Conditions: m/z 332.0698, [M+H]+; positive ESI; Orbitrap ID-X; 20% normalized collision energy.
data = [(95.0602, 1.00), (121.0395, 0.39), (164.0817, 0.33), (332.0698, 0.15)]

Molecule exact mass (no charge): 331.0627. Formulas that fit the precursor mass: C15H13N3O4S (-0.5 ppm), C23H9NO2 (-2.4 ppm), C10H8F3N7O3 (-4.7 ppm), C11H20F2NO2PS2 (-4.8 ppm); 42 CHNOPSFCl formulas within 5 ppm. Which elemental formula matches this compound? C15H13N3O4S. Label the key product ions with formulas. 164.0817 C8H10N3O+; 121.0395 C6H5N2O+; 95.0602 C5H7N2+. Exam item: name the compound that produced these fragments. piroxicam. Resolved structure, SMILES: CN1C(C(=O)Nc2ccccn2)=C(O)c2ccccc2S1(=O)=O.
